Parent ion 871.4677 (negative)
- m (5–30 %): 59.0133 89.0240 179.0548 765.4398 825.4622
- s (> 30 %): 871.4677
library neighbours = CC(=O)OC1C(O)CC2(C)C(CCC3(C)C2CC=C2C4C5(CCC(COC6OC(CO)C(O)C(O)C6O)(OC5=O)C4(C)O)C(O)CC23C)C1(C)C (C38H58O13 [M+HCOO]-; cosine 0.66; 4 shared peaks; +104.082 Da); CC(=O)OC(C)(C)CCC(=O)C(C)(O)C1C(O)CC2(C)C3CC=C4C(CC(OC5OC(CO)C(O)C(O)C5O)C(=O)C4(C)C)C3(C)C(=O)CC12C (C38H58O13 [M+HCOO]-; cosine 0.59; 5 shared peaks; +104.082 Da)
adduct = [M+HCOO]-
formula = C43H70O15
precursor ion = C44H71O17-
diagnostic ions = 59.0133 = acetate or sugar cross-ring ion
class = Lipids and lipid-like molecules > Steroids and steroid derivatives > Steroidal glycosides
smiles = CC(=O)OC1C(OC2CCC34CC35CCC3(C)C(C6(C)CCC(C(C)(C)O)O6)C(O)CC3(C)C5CC(OC3OC(CO)C(O)C(O)C3O)C4C2(C)C)OCC(O)C1O
name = Astragaloside II
main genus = Astragalus
instrument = Orbitrap ID-X
collision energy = NCE 20%
